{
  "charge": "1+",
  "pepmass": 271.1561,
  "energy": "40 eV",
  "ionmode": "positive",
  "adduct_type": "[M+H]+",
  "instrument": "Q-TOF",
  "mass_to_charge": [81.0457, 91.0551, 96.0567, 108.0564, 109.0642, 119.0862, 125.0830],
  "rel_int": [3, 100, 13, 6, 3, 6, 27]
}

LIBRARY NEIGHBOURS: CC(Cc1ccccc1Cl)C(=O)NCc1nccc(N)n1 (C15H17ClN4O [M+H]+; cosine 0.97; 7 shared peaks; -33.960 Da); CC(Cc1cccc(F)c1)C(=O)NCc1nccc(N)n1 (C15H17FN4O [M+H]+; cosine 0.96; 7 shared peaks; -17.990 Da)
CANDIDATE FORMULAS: C15H18N4O (+2.8 ppm), C11H23FO6 (+3.5 ppm), C8H15FN10 (+8.5 ppm), C12H24F2O2S (+8.6 ppm); 16 CHNOPSFCl formulas within 10 ppm
FORMULA: C15H18N4O
NAME: N-[(4-aminopyrimidin-2-yl)methyl]-2-phenylbutanamide
SMILES: CCC(C(=O)NCc1nccc(N)n1)c1ccccc1
